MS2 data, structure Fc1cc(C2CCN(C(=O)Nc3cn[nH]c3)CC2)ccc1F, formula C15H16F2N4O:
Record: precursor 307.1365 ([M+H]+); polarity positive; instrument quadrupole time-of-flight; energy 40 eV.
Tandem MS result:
110.0357 100 C4H4N3O+
127.0363 999 C7H5F2+
133.0458 85
139.0361 46 C8H5F2+
141.0526 196 C8H7F2+
146.0536 71
153.0519 712 C9H7F2+
161.0773 103
166.0595 104 C10H8F2+
167.0672 93 C10H9F2+
179.0675 81 C11H9F2+
181.0833 620 C11H11F2+
182.0818 137
196.0942 53 C11H12F2N+
198.1097 667 C11H14F2N+
224.0894 56 C12H12F2NO+
CCS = 176.9
